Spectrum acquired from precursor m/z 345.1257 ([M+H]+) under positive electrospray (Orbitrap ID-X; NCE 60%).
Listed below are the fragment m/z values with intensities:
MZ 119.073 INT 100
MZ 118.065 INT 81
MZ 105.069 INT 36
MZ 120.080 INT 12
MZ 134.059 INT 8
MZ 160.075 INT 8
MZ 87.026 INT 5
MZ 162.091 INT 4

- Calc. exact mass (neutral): 344.1195
- Formulas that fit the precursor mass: C13H20F4N2O2S (+0.8 ppm), C18H20N2O3S (-3.0 ppm), C9H22FN6O3PS (-3.3 ppm), C10H22ClFN6O2S (-3.9 ppm), C18H17F5O (-4.5 ppm); 40 CHNOPSFCl formulas within 5 ppm
- Proposed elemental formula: C18H20N2O3S
- Formula, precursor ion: C18H21N2O3S+
- Can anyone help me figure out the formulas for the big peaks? 119.073 C8H9N+; 118.065 C8H8N+; 105.069 C8H9+
- Which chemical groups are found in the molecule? amide, sulfonamide, benzene ring
- 2D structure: CC(=O)N1CCc2cc(S(=O)(=O)NC(C)c3ccccc3)ccc21
